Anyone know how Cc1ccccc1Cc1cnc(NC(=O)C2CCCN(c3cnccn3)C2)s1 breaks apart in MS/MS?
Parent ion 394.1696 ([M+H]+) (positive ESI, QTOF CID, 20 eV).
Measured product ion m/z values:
large	190.098 [C10H12N3O+] / 394.170 [C21H24N5OS+]
medium	162.103 [C9H12N3+] / 205.080 [C11H13N2S+]
Collision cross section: 193.8
